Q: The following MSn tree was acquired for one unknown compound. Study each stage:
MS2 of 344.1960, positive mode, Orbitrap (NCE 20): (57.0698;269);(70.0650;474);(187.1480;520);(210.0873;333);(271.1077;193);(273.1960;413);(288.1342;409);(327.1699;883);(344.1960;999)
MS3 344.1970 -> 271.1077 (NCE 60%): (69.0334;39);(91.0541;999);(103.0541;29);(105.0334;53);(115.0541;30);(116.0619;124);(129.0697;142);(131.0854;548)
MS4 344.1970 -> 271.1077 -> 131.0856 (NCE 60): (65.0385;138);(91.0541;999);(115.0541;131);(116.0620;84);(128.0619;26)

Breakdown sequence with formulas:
C19H26N3O3+ -(C4H11N)-> C15H15N2O3+ -(C5H4N2O3)-> C10H11+
1. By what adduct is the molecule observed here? [M+H]+
2. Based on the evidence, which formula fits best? C19H25N3O3
3. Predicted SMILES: CC(C)(C)c1ccc(C2CCCN2C(=O)CC2NC(=O)NC2=O)cc1
